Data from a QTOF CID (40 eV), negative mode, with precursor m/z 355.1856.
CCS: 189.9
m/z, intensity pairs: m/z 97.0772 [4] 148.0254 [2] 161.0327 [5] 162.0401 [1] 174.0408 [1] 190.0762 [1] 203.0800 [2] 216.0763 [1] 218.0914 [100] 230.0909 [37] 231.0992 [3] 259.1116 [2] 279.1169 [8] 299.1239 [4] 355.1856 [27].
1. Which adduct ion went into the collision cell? [M-H]-
2. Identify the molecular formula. C16H23F3N6
3. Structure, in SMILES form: CC(C)(C)n1ncnc1CN1CCCC(c2ncc(C(F)(F)F)[nH]2)C1
4. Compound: 1-[(1-tert-butyl-1H-1,2,4-triazol-5-yl)methyl]-3-[5-(trifluoromethyl)-1H-imidazol-2-yl]piperidine
